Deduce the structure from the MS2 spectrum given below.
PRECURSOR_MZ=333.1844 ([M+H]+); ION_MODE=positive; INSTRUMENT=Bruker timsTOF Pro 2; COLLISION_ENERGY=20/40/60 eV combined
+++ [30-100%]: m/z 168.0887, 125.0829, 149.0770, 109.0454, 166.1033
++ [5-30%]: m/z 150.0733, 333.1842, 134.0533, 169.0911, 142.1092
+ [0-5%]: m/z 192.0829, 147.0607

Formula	C16H21FN6O
Smiles	c1(F)ccc2c(c1)CCN(C(=O)NCc1nnc(N(C)C)[nH]1)C2C
